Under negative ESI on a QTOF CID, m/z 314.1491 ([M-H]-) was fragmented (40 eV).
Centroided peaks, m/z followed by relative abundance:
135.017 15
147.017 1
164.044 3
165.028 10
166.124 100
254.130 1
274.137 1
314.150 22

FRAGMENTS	166.124 C10H16NO-; 135.017 C4H2F3N2-
FORMULA	C15H20F3N3O
GROUPS	amide, imidazole, trifluoromethyl
SMILES	O=C(NCc1ncc(C(F)(F)F)[nH]1)C1CC1C1CCCCC1
NAME	2-cyclohexyl-N-{[4-(trifluoromethyl)-1H-imidazol-2-yl]methyl}cyclopropane-1-carboxamide
